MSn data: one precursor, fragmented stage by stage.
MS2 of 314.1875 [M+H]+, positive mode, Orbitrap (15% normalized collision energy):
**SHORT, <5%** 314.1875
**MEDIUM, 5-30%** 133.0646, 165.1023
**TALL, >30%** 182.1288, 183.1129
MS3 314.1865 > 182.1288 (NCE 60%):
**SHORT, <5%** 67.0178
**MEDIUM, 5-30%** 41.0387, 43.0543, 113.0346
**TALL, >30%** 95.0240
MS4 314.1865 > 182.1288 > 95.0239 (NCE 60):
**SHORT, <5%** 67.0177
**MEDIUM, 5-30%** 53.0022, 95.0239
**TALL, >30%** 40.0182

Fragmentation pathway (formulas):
C18H24N3O2+ -(C9H8O)-> C9H16N3O+ -(C5H13N)-> C4H3N2O+
{"formula": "C18H23N3O2", "smiles": "c12ccccc1CC(O)C2NC(=O)c1ccn(C(CC)CC)n1"}
